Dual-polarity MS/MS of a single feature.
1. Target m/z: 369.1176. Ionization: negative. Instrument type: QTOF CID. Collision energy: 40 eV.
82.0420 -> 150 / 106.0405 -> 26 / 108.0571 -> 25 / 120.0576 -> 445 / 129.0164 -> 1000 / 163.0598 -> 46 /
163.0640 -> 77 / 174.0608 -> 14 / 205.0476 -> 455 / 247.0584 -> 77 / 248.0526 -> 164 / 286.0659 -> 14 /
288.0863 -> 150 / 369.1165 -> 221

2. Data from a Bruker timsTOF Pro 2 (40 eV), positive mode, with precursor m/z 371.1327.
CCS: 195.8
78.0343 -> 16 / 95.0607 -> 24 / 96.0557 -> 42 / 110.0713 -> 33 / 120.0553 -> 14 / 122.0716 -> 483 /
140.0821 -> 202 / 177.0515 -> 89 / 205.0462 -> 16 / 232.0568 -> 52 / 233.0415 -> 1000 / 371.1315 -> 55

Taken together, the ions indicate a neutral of 370.1249 from 369.1176 as [M-H]-; 370.1254 from 371.1327 as [M+H]+.
Elemental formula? C19H16F2N4O2
What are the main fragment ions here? from the [M+H]+ precursor, 233.0415 C13H7F2O2+, 232.0568 C13H8F2NO+, 177.0515 C11H7F2+, 122.0716 C6H8N3+, 96.0557 C4H6N3+
Which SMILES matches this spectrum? O=C(NC1CCc2ncnn2C1)c1ccc(Oc2ccc(F)c(F)c2)cc1
Name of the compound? 4-(3,4-difluorophenoxy)-N-{5H,6H,7H,8H-[1,2,4]triazolo[1,5-a]pyridin-6-yl}benzamide
